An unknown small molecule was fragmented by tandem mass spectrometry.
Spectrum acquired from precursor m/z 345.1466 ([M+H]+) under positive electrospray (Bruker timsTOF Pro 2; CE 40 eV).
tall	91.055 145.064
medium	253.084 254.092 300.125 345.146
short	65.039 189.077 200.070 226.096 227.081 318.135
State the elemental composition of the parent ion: C19H17N6O+
Ion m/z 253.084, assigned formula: C12H9N6O+
Which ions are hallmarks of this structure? 91.055 = benzyl/tropylium
So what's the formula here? C19H16N6O
Degree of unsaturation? 15
Which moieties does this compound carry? amide, benzene ring, pyrazole
Deduced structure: c1cn(Cc2ccccc2)nc1NC(=O)c1ccc(-n2cnnc2)cc1
